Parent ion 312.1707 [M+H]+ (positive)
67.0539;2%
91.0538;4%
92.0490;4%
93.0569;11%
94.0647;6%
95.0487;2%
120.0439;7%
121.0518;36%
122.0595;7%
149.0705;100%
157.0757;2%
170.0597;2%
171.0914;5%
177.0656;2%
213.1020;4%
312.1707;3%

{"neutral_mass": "311.1634", "formula": "C18H21N3O2", "precursor_ion": "C18H22N3O2+", "fragments": "149.0705 C8H9N2O+; 121.0518 C7H7NO+; 120.0439 C7H6NO+", "rdbe": "10", "smiles": "O=C(Cn1nc(C2CC2)ccc1=O)NCCCc1ccccc1", "instrument": "Orbitrap ID-X", "collision_energy": "60% (normalized)"}
